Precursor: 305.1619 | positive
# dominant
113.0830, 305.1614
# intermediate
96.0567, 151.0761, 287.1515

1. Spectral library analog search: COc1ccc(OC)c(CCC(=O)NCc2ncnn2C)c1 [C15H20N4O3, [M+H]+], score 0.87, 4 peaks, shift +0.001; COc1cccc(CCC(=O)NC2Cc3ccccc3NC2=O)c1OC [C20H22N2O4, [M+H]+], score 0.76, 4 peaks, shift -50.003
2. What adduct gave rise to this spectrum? [M+H]+
3. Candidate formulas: C15H20N4O3 (+3.6 ppm), C13H22F2N4S (+4.3 ppm), C15H23ClF2N2 (+9.3 ppm); 22 CHNOPSFCl formulas within 10 ppm
4. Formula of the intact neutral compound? C15H20N4O3
5. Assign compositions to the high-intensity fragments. 287.1515 C15H19N4O2+, 151.0761 C9H11O2+, 113.0830 C4H9N4+
6. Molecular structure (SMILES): COc1ccc(CCC(=O)NCc2n[nH]c(C)n2)cc1OC
7. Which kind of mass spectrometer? Bruker timsTOF Pro 2
8. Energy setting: 20 eV
9. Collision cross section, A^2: 163.8
